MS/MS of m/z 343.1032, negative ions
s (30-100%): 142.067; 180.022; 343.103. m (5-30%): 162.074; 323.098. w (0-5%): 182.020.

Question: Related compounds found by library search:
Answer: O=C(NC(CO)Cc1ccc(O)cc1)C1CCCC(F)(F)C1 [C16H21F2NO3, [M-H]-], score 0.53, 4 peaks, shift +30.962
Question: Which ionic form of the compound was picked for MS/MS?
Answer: [M-H]-
Question: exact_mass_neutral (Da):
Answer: 344.1103
Question: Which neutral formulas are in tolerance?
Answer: C16H19ClF2N2O2 (+0.5 ppm), C12H21FO10 (-4.1 ppm), C14H21ClN4O2S (+9.0 ppm), C16H18F2O6 (+9.7 ppm); 80 CHNOPSFCl formulas within 10 ppm
Question: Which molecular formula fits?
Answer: C16H19ClF2N2O2
Question: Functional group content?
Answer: amide; benzene ring; aryl chloride
Question: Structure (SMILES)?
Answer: NC(=O)CC(NC(=O)C1CCC(F)(F)CC1)c1cccc(Cl)c1
Question: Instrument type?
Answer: Bruker timsTOF Pro 2
Question: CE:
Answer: 20 eV
Question: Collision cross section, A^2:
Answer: 178.8
